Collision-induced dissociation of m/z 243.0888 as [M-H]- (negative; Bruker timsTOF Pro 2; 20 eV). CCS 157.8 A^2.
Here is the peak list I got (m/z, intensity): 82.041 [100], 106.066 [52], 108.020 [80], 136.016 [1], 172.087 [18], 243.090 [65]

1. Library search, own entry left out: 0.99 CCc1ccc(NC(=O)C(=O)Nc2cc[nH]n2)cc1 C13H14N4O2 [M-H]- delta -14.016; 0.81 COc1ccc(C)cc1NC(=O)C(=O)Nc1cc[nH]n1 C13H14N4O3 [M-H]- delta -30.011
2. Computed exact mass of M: 244.0960
3. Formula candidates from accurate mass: C12H12N4O2 (+0.2 ppm), C8H17FO7 (+1.0 ppm), C7H13ClN8 (+3.7 ppm), C10H17N2O3P (-6.6 ppm); 16 CHNOPSFCl formulas within 10 ppm
4. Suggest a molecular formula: C12H12N4O2
5. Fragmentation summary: 108.020 C4H2N3O-, 106.066 C7H8N-, 82.041 C3H4N3-
6. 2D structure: Cc1cccc(NC(=O)C(=O)Nc2cc[nH]n2)c1
